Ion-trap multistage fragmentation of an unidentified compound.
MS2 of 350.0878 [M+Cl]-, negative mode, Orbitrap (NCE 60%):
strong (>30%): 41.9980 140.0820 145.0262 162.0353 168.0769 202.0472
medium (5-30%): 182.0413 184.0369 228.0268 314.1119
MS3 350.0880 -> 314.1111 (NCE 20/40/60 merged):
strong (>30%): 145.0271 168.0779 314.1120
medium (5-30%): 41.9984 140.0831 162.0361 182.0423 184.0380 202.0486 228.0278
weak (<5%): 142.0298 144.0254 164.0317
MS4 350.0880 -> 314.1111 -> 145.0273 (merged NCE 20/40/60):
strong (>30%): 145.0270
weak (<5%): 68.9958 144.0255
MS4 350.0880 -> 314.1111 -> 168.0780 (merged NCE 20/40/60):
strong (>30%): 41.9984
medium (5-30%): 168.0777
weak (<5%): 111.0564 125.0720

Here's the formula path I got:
C14H16ClF3N3O2- -(ClH)-> C14H15F3N3O2- -(C7H11N3O2)-> C7H4F3-
C14H16ClF3N3O2- -(ClH)-> C14H15F3N3O2- -(C7H5F3)-> C7H10N3O2-
What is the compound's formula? C14H16F3N3O2. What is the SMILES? O=C(CNC(=O)c1cccc(C(F)(F)F)c1)NC1CCNC1.
